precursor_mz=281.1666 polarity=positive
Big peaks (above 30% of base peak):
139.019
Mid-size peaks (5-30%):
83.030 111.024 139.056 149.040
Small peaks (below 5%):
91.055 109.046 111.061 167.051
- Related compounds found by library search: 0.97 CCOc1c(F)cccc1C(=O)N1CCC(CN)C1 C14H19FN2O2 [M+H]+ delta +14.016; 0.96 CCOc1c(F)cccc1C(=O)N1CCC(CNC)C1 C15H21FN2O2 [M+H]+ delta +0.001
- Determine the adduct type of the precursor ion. [M+H]+
- Possible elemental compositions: C15H21FN2O2 (+2.2 ppm), C14H26ClFO2 (-4.3 ppm), C10H22ClFN6 (+5.3 ppm), C18H20N2O (+6.3 ppm), C12H25FN2O2S (-9.8 ppm); 13 CHNOPSFCl formulas within 10 ppm
- Molecular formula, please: C15H21FN2O2
- Fragment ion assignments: 149.040 C9H6FO+; 139.056 C8H8FO+; 139.019 C7H4FO2+; 111.024 C6H4FO+; 83.030 C5H4F+
- Rings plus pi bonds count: 6
- Give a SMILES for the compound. CCOc1c(F)cccc1C(=O)N1CC(C)NC(C)C1
- Instrument: Bruker timsTOF Pro 2
- CE: 40 eV
- Collision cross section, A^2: 162.0
